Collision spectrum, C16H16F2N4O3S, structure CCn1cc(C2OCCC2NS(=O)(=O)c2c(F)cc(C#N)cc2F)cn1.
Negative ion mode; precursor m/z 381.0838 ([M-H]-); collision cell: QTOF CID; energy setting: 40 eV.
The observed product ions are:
m/z: 138.016 Int.: 100 <C7H2F2N->, m/z: 118.010 Int.: 35 <C7HFN->, m/z: 120.025 Int.: 3 <C7H3FN->, m/z: 98.004 Int.: 2 <C7N->, m/z: 133.021 Int.: 2
